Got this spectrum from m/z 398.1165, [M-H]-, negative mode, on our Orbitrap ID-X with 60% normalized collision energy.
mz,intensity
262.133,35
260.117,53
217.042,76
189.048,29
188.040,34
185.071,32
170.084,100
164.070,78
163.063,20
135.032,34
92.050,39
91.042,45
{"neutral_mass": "399.1253", "precursor_ion": "C20H20N3O4S-", "fragments": "164.070 C9H10NO2-, 92.050 C6H6N-, 91.042 C6H5N-", "formula": "C20H21N3O4S", "rdbe": "12", "class": "Azoles / Pyrazoles", "groups": "ester; aniline nitrogen; sulfonamide; benzene ring; pyrazole", "smiles": "CCOC(=O)c1cccc(NS(=O)(=O)c2cc(-c3cc(C)[nH]n3)ccc2C)c1", "name": "ETHYL 3-[2-METHYL-5-(3-METHYL-1H-PYRAZOL-5-YL)BENZENESULFONAMIDO]BENZOATE"}
